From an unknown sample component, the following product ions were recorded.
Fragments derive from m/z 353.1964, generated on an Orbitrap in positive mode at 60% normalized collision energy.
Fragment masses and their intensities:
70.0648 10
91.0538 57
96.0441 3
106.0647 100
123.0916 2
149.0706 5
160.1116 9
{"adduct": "[M+H]+", "formula": "C20H24N4O2", "rdbe": "11", "smiles": "CC(NC(=O)NC1CCCN(Cc2ccccc2)C1=O)c1ccccn1"}
